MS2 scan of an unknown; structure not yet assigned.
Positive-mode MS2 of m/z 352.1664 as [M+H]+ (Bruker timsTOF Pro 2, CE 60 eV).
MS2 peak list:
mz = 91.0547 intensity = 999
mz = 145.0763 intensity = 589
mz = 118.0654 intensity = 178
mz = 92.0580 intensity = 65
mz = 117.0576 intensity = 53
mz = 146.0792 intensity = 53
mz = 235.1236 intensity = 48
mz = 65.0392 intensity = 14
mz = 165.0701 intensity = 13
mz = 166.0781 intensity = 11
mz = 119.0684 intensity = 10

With [M+H]+ as the ion type, we get M = 352.1664 - 1.0073 = 351.1591.
Exam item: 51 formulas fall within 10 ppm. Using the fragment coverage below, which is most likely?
C13H21N9OS +0.4 ppm, 100%
C20H21N3O3 +2.4 ppm, 100%
C14H22N7O2P +5.3 ppm, 100%
Fragment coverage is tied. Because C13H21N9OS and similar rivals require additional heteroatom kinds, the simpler C20H21N3O3 is chosen (+2.4 ppm; RDBE 12).
Top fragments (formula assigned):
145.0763 C9H9N2+, loss of C11H13NO3
118.0654 C8H8N+, loss of C12H14N2O3
117.0576 C8H7N+, loss of C12H15N2O3
91.0547 C7H7+, loss of C13H15N3O3; benzyl/tropylium
ID: c1cccc2c(CC(=O)N(Cc3ccccc3)C(C)C(=O)O)nn(C)c12  FORMULA: C20H21N3O3
